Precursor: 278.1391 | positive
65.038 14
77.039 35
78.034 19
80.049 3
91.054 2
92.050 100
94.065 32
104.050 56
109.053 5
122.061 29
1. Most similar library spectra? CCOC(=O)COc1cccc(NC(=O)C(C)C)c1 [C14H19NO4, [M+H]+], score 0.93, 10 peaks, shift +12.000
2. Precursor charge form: [M+H]+
3. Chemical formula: C15H19NO4
4. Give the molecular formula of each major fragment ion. 122.061 C7H8NO+, 104.050 C7H6N+, 94.065 C6H8N+, 92.050 C6H6N+, 77.039 C6H5+
5. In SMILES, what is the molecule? CCOC(=O)COc1cccc(NC(=O)C2CCC2)c1
6. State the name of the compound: ethyl 2-(3-cyclobutaneamidophenoxy)acetate
7. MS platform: Bruker timsTOF Pro 2
8. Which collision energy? 60 eV
9. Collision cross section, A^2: 166.4
